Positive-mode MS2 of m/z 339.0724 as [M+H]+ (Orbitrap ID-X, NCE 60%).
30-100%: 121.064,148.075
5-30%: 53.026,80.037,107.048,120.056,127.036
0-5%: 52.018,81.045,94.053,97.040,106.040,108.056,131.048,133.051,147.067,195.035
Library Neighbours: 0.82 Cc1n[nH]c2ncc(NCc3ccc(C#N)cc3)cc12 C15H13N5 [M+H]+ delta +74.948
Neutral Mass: 338.0649
Formula: C14H12F2N4O2S
Fragments: 127.036 C7H5F2+, 120.056 C6H6N3+
Groups: sulfonamide, benzene ring, pyrazole, pyrimidine, aryl fluoride
Smiles: Cc1cc2ncc(NS(=O)(=O)Cc3cc(F)ccc3F)cn2n1
